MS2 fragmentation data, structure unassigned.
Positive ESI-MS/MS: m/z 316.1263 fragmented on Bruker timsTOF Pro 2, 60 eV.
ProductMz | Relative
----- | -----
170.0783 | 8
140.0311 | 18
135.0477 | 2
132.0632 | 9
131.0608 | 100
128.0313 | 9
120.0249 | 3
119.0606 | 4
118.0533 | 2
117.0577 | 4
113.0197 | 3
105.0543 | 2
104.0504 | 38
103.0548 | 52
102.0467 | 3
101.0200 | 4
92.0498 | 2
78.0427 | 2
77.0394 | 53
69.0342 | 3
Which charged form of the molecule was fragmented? [M+H]+
What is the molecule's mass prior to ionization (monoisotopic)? 315.1183
Assign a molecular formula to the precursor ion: C17H16F2N3O+
Write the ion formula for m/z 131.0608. C8H7N2+
Interpret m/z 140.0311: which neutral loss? C10H12N2O
Neutral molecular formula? C17H15F2N3O
Key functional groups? amide, benzene ring, pyrazole, aryl fluoride
What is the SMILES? CC(Cn1ncc2ccccc21)C(=O)Nc1ccc(F)cc1F
